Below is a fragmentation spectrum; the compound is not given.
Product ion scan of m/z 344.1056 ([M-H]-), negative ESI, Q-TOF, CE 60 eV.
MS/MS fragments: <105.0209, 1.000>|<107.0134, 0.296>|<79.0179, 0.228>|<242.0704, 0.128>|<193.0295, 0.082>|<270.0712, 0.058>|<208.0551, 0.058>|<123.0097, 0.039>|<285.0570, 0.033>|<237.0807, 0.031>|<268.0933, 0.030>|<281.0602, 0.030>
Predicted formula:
C19H20ClNO3
Structural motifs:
amide; benzene ring; aryl chloride
Proposed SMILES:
CCc1ccc(Cl)c(CC)c1NC(=O)c1ccc2c(c1)OCCO2
